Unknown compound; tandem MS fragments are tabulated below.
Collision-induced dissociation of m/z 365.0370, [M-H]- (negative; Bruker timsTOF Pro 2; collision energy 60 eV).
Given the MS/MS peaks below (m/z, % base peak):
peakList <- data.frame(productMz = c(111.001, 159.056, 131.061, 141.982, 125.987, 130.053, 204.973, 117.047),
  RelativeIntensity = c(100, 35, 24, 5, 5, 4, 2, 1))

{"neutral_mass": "366.0441", "precursor_ion": "C16H14ClN2O4S-", "fragments": "159.056 C9H7N2O-; 131.061 C8H7N2-; 111.001 C6H4Cl-", "formula": "C16H15ClN2O4S", "rdbe": "10", "groups": "lactam, methoxy, aniline nitrogen, sulfonamide, benzene ring, aryl chloride", "smiles": "COc1ccc(S(=O)(=O)N2c3ccccc3NC(=O)C2C)cc1Cl", "name": "4-(3-chloro-4-methoxybenzenesulfonyl)-3-methyl-1,2,3,4-tetrahydroquinoxalin-2-one"}
